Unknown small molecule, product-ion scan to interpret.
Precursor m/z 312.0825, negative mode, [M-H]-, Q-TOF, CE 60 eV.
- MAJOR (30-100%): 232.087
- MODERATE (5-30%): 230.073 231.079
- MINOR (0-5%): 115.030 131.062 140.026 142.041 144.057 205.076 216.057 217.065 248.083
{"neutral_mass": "313.0885", "precursor_ion": "C16H14N3O2S-", "fragments": "232.087 C15H10N3-; 205.076 C14H9N2-; 142.041 C8H4N3-", "formula": "C16H15N3O2S", "rdbe": "11", "groups": "aniline nitrogen; benzene ring; pyrimidine", "smiles": "Cc1cccc(Nc2ncnc3ccc(S(C)(=O)=O)cc23)c1", "name": "6-methanesulfonyl-N-(3-methylphenyl)quinazolin-4-amine"}
